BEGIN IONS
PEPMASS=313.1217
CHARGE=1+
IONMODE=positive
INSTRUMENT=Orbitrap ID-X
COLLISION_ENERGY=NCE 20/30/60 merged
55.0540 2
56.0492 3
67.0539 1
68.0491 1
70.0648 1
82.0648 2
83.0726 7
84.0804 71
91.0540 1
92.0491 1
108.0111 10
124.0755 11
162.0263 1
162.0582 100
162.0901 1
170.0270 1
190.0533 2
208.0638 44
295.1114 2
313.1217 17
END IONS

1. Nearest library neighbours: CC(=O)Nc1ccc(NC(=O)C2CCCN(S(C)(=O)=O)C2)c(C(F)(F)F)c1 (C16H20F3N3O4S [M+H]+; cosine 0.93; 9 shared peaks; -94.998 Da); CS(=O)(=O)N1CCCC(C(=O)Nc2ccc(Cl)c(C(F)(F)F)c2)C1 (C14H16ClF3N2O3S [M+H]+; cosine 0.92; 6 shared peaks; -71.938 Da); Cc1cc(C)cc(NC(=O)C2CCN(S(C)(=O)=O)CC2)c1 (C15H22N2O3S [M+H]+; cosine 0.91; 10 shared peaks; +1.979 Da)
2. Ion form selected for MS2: [M+H]+
3. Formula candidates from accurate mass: C14H20N2O4S (+0.1 ppm), C12H14F2N6O2 (-0.7 ppm), C13H22ClFO5 (+1.4 ppm), C14H18ClFN4O (-2.9 ppm), C17H19F3S (-4.9 ppm); 24 CHNOPSFCl formulas within 5 ppm
4. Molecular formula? C14H20N2O4S
5. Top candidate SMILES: COc1ccccc1NC(=O)C1CCCN(S(C)(=O)=O)C1
